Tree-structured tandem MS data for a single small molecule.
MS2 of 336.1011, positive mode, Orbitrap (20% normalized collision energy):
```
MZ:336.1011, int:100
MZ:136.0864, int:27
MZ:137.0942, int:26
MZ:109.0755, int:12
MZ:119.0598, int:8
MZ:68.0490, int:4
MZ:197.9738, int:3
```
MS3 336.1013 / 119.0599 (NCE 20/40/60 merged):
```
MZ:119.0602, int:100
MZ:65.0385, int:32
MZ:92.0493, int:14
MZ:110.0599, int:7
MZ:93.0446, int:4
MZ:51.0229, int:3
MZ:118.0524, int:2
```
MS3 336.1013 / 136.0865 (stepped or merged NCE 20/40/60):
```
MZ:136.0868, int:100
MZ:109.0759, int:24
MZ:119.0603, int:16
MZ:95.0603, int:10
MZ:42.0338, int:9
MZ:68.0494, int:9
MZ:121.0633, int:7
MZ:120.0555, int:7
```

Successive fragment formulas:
C15H18N3O4S+, minus C8H11NO4S gives C7H7N2+
C15H18N3O4S+, minus C8H8O4S gives C7H10N3+
adduct: [M+H]+
formula: C15H17N3O4S
smiles: Cn1cc(NS(=O)(=O)c2ccc(CC(=O)O)cc2)c(C2CC2)n1
